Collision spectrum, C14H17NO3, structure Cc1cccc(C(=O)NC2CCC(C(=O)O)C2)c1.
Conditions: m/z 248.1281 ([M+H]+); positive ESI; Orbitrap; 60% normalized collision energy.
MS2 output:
Peak|m/z|intensity|label
1|44.013|35|CH2NO+
2|65.038|76|C5H5+
3|67.054|178|C5H7+
4|91.054|999|C7H7+
5|93.070|92|C7H9+
6|109.064|645|
7|119.049|765|C8H7O+
